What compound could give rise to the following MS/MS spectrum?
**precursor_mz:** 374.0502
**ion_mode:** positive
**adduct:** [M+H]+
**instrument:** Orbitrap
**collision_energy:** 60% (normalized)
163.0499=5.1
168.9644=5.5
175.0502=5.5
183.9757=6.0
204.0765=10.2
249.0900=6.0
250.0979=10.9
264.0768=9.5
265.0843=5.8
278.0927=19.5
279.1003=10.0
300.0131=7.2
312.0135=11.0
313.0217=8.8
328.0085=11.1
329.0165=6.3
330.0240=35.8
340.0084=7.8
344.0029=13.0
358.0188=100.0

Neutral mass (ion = [M+H]+): 374.0502 - 1.0073 = 373.0429 Da.
Allowing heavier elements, C17H16BrN3O2 fits at +0.9 ppm (RDBE 11).
Given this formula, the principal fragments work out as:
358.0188 C16H13BrN3O2+, loss of CH4
344.0029 C15H11BrN3O2+, loss of C2H6
330.0240 C15H13BrN3O+, loss of C2H4O
328.0085 C15H11BrN3O+, loss of C2H6O
278.0927 C16H12N3O2+, loss of CH5Br
Which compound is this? EBE-A22, C17H16BrN3O2, SMILES COc1cc2ncnc(N(C)c3cccc(Br)c3)c2cc1OC.
